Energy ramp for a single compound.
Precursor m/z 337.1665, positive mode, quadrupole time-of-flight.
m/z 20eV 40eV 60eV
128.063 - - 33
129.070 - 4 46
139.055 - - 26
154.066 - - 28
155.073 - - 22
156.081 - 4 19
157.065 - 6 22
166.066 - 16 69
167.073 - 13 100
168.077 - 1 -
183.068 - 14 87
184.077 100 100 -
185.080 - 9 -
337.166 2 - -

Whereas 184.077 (C12H10NO+) is the most intense fragment under gentle conditions, 167.073 (C12H9N+) prevails under harsh ones.
adduct: [M+H]+
fragments: 184.077 C12H10NO+, 183.068 C10H7N4+, 167.073 C12H9N+, 166.066 C12H8N+, 156.081 C11H10N+, 155.073 C11H9N+, 154.066 C11H8N+, 139.055 C11H7+
formula: C19H20N4O2
smiles: Cc1noc(C2CCN(C(=O)c3c[nH]cc3Cc3ccccc3)C2)n1
name: 5-[1-(4-benzyl-1H-pyrrole-3-carbonyl)pyrrolidin-3-yl]-3-methyl-1,2,4-oxadiazole
